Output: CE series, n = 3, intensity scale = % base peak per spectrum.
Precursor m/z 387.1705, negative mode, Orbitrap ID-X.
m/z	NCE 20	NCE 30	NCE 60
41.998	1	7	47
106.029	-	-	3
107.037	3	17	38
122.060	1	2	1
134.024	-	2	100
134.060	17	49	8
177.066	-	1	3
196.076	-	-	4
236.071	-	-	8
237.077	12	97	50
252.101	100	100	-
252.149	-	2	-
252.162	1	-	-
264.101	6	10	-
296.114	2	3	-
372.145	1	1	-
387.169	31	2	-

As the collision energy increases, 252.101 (C16H14NO2-) gives way to 134.024 (C7H4NO2-) as the dominant ion.
What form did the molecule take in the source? [M-H]-
Annotate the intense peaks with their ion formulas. 252.101 C16H14NO2-; 237.077 C15H11NO2-; 134.060 C8H8NO-; 134.024 C7H4NO2-; 107.037 C6H5NO-; 41.998 CNO-
What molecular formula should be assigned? C24H24N2O3
What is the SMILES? COc1ccc(NC(=O)C(Cc2ccccc2)NC(=O)c2ccc(C)cc2)cc1
